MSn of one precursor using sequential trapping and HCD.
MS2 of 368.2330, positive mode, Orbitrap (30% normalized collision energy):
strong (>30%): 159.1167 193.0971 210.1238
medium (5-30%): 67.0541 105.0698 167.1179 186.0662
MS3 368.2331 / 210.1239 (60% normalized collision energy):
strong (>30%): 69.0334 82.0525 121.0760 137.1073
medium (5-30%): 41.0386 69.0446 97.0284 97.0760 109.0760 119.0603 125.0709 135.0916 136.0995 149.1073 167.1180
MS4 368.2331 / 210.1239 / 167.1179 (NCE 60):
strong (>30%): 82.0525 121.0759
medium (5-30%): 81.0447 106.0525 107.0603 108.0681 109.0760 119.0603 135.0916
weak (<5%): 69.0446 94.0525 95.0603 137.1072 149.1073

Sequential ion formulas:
C22H30N3O2+, minus C12H14 gives C10H16N3O2+, minus CHNO gives C9H15N2O+
{"adduct": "[M+H]+", "formula": "C22H29N3O2", "smiles": "CCn1ccnc1C1OCCC1C(=O)NC1(c2cccc(C)c2)CCCC1"}
